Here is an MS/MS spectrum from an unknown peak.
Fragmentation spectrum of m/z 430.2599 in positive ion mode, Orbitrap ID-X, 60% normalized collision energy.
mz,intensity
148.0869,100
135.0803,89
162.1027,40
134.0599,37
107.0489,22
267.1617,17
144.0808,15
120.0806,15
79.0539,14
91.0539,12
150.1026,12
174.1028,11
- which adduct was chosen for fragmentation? [M+H]+
- Formula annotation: C26H31N5O
- Elucidated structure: C1CN(c2ncc3c(n2)CCN(Cc2cccc(OCC)c2)C3)CCN1c1ccccc1
- What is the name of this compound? 1-{6-[(3-ETHOXYPHENYL)METHYL]-5H,6H,7H,8H-PYRIDO[4,3-D]PYRIMIDIN-2-YL}-4-PHENYLPIPERAZINE
